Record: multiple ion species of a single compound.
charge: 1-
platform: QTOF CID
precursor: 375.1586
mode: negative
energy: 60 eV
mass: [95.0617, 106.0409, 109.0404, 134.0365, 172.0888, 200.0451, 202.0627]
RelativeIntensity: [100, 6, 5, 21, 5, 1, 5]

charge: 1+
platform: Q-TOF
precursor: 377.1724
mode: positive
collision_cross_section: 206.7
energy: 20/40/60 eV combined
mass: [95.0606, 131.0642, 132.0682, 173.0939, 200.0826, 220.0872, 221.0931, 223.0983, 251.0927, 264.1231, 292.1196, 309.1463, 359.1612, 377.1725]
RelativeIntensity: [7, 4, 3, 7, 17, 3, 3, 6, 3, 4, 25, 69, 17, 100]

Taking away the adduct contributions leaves 376.1659 from 375.1586 as [M-H]-, 376.1651 from 377.1724 as [M+H]+.
Formula: C20H20N6O2
Fragments: from the [M-H]- precursor, 202.0627 C10H8N3O2-, 172.0888 C10H10N3-, 134.0365 C6H4N3O-, 106.0409 C5H4N3-, 95.0617 C5H7N2-
Smiles: Cc1cc(C)n(-c2ccc(C(=O)Nc3ccc(NC(=O)C4CC4)nc3)cn2)n1
